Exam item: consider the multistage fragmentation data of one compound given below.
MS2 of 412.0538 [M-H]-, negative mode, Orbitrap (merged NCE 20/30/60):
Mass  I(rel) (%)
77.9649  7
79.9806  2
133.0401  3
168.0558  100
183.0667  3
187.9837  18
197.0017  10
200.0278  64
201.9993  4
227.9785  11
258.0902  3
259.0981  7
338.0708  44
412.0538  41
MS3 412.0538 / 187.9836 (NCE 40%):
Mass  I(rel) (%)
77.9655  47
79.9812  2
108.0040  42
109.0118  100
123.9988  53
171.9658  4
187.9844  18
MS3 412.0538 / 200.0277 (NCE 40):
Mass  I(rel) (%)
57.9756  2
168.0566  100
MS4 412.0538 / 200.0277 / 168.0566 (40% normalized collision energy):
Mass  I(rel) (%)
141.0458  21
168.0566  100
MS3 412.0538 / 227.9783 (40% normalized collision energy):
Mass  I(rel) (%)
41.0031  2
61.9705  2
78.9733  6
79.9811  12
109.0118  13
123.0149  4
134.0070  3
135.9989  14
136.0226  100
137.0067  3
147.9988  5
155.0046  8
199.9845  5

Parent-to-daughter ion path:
C18H14N5O3S2-, minus C10H8N4 gives C8H6NO3S2-
FORMULA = C18H15N5O3S2
SMILES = NS(=O)(=O)c1ccc(NC(=O)CSc2nnc3ccc4ccccc4n23)cc1
